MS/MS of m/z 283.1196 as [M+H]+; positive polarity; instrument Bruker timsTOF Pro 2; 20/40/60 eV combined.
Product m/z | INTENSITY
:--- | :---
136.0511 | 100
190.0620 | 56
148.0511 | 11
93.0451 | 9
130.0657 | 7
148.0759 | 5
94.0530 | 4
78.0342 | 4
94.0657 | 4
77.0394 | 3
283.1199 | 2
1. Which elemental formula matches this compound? C15H14N4O2
2. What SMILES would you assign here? O=C(CCn1nc2ccccn2c1=O)Nc1ccccc1
